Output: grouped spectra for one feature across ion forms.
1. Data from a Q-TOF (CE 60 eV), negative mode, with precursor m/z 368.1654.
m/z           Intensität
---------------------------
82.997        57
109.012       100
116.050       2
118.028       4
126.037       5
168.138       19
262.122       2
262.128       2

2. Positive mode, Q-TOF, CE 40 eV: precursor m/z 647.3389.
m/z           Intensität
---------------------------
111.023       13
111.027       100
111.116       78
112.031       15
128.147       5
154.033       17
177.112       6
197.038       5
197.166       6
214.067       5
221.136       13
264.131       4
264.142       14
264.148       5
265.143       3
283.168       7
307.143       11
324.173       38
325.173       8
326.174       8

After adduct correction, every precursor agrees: 323.1672 from 368.1654 as [M+HCOO]-; 323.1658 from 647.3389 as [2M+H]+.
{"formula": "C16H25N3O2S", "fragments": "from the [M+HCOO]- precursor, 168.138 C10H18NO-, 109.012 C6H5S-, 82.997 C4H3S-", "name": "3-(carbamoylamino)-N-(1,4-dimethylcyclohexyl)-3-(thiophen-2-yl)propanamide", "smiles": "CC1CCC(C)(NC(=O)CC(NC(N)=O)c2cccs2)CC1"}
